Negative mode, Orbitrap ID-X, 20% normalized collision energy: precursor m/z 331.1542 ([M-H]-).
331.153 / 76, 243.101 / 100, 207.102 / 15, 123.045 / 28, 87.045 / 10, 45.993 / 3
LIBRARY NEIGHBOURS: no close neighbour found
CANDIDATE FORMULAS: C20H25FOS (+1.4 ppm), C13H17FN10 (-2.1 ppm), C10H23F3N6OS (+2.6 ppm), C19H24O5 (-2.7 ppm); 20 CHNOPSFCl formulas within 5 ppm
FORMULA: C19H24O5
RDBE: 8
SMILES: Cc1cc(O)cc(Oc2cc(C)c(CC(O)C(C)(C)O)c(O)c2)c1
NAME: 1-[2-hydroxy-4-(3-hydroxy-5-methylphenoxy)-6-methylphenyl]-3-methylbutane-2,3-diol
